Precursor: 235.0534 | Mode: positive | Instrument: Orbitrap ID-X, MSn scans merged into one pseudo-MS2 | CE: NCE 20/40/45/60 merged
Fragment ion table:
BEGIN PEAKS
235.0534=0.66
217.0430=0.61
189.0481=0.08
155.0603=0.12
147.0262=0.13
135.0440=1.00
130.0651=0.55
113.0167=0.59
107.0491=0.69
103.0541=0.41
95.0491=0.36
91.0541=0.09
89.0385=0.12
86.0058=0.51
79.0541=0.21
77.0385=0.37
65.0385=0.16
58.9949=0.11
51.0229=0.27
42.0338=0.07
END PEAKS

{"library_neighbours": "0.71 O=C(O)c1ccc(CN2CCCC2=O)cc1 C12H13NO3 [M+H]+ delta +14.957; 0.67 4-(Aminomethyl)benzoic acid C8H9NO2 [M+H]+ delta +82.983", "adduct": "[M+H]+", "formula": "C11H10N2O2S", "fragments": "217.0430 C11H9N2OS+; 135.0440 C8H7O2+; 107.0491 C7H7O+", "smiles": "Nc1ncc(Cc2cccc(C(=O)O)c2)s1"}
